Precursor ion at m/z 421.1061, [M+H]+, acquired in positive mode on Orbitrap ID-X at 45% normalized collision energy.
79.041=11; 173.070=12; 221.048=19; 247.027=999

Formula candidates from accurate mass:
C22H17ClN4O3 (-0.2 ppm), C14H21ClN6O5S (+1.3 ppm), C25H18F2O2S (-1.7 ppm); 133 CHNOPSFCl formulas within 5 ppm
What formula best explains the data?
C22H17ClN4O3
Assign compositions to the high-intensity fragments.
247.027 C12H8ClN2O2+
Identify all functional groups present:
amide; benzene ring; pyridine; aryl chloride
What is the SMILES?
Cn1nc(CC(=O)Nc2ccc(Oc3ccncc3)c(Cl)c2)c2ccccc2c1=O
